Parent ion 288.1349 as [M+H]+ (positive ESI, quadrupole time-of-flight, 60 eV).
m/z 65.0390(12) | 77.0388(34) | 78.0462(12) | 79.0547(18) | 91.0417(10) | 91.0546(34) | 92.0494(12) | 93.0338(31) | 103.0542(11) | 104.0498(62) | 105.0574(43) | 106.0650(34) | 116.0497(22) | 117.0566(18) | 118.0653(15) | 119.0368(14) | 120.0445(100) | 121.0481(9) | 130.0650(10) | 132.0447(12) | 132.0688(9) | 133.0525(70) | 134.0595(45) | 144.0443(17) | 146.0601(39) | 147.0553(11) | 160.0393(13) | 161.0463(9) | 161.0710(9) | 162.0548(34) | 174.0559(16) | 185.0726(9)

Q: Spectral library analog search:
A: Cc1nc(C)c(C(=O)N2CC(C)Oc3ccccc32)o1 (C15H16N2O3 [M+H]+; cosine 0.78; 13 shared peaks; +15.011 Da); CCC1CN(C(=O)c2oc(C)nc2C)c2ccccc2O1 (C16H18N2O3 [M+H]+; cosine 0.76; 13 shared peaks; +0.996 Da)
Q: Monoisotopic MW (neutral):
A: 287.1270
Q: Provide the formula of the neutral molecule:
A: C15H17N3O3
Q: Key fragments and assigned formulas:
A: 146.0601 C9H8NO+; 134.0595 C8H8NO+; 133.0525 C8H7NO+; 120.0445 C7H6NO+; 106.0650 C7H8N+; 105.0574 C7H7N+; 104.0498 C7H6N+; 91.0546 C7H7+
Q: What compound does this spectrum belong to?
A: N-methyl-4-[(5-methyl-1,2-oxazol-3-yl)methyl]-3,4-dihydro-2H-1,4-benzoxazine-2-carboxamide
Q: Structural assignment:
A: c1(C)cc(CN2CC(C(=O)NC)Oc3ccccc32)no1
